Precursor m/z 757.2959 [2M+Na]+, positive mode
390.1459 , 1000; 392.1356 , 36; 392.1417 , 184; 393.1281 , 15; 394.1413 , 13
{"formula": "C19H26ClNO4", "instrument": "Bruker timsTOF Pro 2", "collision_energy": "20 eV", "ccs": "273.4"}
